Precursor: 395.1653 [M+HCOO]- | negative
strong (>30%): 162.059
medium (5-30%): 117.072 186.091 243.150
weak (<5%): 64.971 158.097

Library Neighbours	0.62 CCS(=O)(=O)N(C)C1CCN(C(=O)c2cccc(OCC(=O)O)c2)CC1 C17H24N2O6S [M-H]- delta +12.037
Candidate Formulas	C26H22O (+0.1 ppm), C18H26N2O3S (+2.0 ppm), C17H28ClFO4 (+3.1 ppm), C10H22F4N6O3 (-5.3 ppm), C10H25ClF2N6O3 (+7.5 ppm); 53 CHNOPSFCl formulas within 10 ppm
Formula	C18H26N2O3S
Smiles	CC(NC(=O)N1CC(C)S(=O)(=O)C(C)C1)c1cccc(C2CC2)c1
Name	N-[1-(3-cyclopropylphenyl)ethyl]-2,6-dimethyl-1,1-dioxo-1lambda6-thiomorpholine-4-carboxamide
Instrument	Bruker timsTOF Pro 2
Collision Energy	40 eV
Ccs	193.7
